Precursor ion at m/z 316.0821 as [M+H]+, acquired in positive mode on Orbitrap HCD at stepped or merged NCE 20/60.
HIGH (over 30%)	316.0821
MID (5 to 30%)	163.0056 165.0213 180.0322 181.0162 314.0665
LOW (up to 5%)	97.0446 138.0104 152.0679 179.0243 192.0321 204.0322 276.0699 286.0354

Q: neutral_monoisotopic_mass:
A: 315.0750
Q: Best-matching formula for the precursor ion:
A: C14H14ClF3N3+
Q: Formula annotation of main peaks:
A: 192.0321 C9H7ClN3+, 180.0322 C8H7ClN3+, 165.0213 C8H6ClN2+, 163.0056 C8H4ClN2+, 152.0679 C6H9F3N+, 97.0446 C6H6F+
Q: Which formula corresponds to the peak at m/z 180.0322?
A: C8H7ClN3+
Q: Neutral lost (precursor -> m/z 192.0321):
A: C5H7F3
Q: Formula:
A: C14H13ClF3N3
Q: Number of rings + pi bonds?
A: 8
Q: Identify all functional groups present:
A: aniline nitrogen, benzene ring, piperidine, trifluoromethyl, aryl chloride
Q: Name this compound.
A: 6-chloro-2-[4-(trifluoromethyl)piperidin-1-yl]quinoxaline
Q: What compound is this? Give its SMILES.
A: c12cc(Cl)ccc1nc(N1CCC(C(F)(F)F)CC1)cn2
